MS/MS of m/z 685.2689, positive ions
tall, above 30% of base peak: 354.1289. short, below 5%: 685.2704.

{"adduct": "[2M+Na]+", "formula": "C16H20F3NO3", "precursor_ion": "C32H40F6N2NaO6+", "instrument": "Bruker timsTOF Pro 2", "collision_energy": "20 eV", "ccs": "252.7"}
